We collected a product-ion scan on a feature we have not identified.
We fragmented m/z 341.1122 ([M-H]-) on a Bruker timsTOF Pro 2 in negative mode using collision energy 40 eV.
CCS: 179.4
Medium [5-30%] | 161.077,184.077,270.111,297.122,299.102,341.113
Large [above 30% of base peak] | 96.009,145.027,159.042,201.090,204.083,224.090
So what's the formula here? C16H17F3N2O3. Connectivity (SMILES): CC(C)(NC(=O)CC1CC(=O)NC1=O)c1cccc(C(F)(F)F)c1.
